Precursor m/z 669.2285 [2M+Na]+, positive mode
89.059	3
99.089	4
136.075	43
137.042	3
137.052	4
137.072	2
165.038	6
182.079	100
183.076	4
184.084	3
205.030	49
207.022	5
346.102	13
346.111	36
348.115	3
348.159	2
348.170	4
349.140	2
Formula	C16H21NO4S
Fragments	182.079 C7H13NNaO3+; 137.042 C8H9S+; 136.075 C8H10NO+
Smiles	Cc1ccsc1C1CC1C(=O)N(CC(=O)O)C1CCOCC1
Instrument	Bruker timsTOF Pro 2
Collision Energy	60 eV
Ccs	256.1
